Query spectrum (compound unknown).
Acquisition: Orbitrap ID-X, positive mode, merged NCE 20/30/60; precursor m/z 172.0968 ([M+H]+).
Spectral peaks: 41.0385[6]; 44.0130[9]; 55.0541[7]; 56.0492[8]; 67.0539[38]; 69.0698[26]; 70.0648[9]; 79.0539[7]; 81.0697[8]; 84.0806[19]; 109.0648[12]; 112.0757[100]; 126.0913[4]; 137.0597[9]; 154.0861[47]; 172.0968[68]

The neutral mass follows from [M+H]+ as 172.0968 - 1.0073 = 171.0895 Da.
Unambiguously C8H13NO3: the only formula within 5 ppm (-0.1 ppm, RDBE 3).
Taking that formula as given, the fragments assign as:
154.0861 C8H12NO2+, loss of water (H2O)
137.0597 C8H9O2+, loss of H5NO
112.0757 C6H10NO+, loss of acetic acid (C2H4O2)
109.0648 C7H9O+, loss of CH5NO2
84.0806 C5H10N+, loss of C3H4O3
70.0648 C4H8N+, loss of C4H6O3
69.0698 C5H9+, loss of C3H5NO3
67.0539 C5H7+, loss of C3H7NO3
44.0130 CH2NO+, loss of C7H12O2
Substructure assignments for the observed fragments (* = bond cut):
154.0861 *C(=O)CC1CCCCC(=O)N1
112.0757 *C1CCCCC(=O)N1
Solution: 2-(7-oxoazepan-2-yl)acetic acid (C8H13NO3), SMILES O=C(O)CC1CCCCC(=O)N1.
